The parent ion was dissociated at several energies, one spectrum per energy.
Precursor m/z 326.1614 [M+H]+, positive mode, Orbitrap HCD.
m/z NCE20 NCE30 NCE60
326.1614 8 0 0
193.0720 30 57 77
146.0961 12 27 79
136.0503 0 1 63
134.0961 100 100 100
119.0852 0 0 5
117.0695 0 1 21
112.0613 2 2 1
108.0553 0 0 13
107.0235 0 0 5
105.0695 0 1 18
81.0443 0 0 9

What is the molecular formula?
C17H19N5O2
Translate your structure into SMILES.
Cn1c(=O)n(C)c(=O)c2[nH]c(CN3CCc4ccccc4C3)nc21
Assigned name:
8-(3,4-dihydroisoquinolin-2(1H)-ylmethyl)-1,3-dimethyl-3,9-dihydro-1H-purine-2,6-dione
